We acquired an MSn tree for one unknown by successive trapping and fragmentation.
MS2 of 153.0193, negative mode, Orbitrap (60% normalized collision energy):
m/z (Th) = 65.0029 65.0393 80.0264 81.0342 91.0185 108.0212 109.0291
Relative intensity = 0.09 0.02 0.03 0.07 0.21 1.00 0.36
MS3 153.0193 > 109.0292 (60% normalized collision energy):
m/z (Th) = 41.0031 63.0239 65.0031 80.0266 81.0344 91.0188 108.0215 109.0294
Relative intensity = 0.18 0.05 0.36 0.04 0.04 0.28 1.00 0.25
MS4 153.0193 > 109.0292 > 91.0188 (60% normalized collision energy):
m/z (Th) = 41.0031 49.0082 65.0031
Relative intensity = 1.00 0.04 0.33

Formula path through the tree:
C7H5O4- -(CO2)-> C6H5O2- -(H2O)-> C6H3O-
1. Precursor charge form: [M-H]-
2. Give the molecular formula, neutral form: C7H6O4
3. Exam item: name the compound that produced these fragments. 2,3-Dihydroxybenzoic acid
4. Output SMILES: O=C(O)c1cccc(O)c1O
